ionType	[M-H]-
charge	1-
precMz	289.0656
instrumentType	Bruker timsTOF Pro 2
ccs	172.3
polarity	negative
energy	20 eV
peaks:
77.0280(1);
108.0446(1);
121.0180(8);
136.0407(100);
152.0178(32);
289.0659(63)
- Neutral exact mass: 290.0725
- Parent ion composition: C14H13N2O3S-
- Seeing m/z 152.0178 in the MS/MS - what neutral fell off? C7H7NO2
- Formula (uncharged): C14H14N2O3S
- Structural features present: ester; amide; methoxy; pyridine; thiophene
- Canonical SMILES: COC(=O)c1cncc(C(=O)NCCc2ccsc2)c1
